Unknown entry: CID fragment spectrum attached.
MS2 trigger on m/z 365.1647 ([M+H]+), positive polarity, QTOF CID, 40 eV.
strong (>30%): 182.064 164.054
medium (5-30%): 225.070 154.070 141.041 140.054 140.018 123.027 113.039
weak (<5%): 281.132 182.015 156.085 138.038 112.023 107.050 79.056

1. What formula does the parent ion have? C17H25N4O3S+
2. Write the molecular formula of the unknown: C17H24N4O3S
3. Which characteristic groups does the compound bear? amide, methoxy, pyrrolidine, thiazole
4. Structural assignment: C1(c2nnc(C)o2)CC(OC)CN1C(=O)c1sc(C)nc1CC(C)C
